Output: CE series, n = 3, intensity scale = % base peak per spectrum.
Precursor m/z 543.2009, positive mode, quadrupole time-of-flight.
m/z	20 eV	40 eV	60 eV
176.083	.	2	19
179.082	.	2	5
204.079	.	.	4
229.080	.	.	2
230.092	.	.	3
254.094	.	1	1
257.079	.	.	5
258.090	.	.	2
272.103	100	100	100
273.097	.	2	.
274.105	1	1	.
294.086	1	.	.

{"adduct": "[2M+H]+", "fragments": "272.103 C14H14N3O3+; 176.083 C9H10N3O+", "formula": "C14H13N3O3", "smiles": "c12ccc(NC(=O)c3ccco3)cc1n(C)c(=O)n2C"}
